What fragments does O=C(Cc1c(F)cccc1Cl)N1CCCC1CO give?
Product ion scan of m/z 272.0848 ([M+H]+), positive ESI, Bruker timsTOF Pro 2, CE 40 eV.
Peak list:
84.0813[13]
102.0920[15]
107.0297[3]
143.0069[100]
CCS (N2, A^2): 155.1
